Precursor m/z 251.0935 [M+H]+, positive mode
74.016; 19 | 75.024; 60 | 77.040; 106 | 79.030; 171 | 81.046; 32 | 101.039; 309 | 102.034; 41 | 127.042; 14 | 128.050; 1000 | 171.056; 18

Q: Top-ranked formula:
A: C14H10N4O
Q: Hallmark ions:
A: 77.040 = phenyl
Q: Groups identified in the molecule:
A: amide, benzene ring, pyridine
Q: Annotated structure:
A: O=C(Nc1ccc2ccccc2n1)c1cnccn1
Q: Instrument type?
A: Bruker timsTOF Pro 2
Q: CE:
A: 60 eV
Q: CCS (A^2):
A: 152.0
